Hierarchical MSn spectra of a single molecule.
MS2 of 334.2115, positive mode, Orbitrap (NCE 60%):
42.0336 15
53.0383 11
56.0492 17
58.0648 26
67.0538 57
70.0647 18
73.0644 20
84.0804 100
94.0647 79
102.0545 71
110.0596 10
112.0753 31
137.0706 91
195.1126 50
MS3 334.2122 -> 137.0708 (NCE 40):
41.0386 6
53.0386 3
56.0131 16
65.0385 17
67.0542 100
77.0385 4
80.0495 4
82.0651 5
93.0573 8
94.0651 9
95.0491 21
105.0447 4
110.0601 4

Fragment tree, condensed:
C18H28N3O3+ -(C11H19NO2)-> C7H9N2O+
- How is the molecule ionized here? [M+H]+
- Formula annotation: C18H27N3O3
- Molecular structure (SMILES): C1(C(=O)NC(C)COC)CCCN(C(=O)Nc2cccc(C)c2)C1
